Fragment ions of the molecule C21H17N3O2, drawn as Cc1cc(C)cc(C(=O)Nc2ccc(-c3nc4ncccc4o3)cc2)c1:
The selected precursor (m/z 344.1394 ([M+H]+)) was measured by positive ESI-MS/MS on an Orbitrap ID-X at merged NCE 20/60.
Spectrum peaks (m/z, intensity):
>30% at m/z 133.064, 213.066, 344.139.
5-30% at m/z 105.070, 123.080, 133.076.
<5% at m/z 79.054, 94.028, 185.071, 211.074.
